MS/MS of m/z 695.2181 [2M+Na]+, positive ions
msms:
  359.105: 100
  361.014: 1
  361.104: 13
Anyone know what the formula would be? C16H20N2O4S. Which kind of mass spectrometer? Bruker timsTOF Pro 2. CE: stepped 20/40/60 eV. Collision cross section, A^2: 250.7.
